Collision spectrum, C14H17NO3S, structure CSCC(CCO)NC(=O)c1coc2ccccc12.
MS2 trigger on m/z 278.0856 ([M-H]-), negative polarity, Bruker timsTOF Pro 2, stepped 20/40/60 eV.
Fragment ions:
mz, INTENSITY
117.0340, 100
160.0395, 91
160.0430, 21
200.0713, 6
201.0199, 3
278.0838, 76
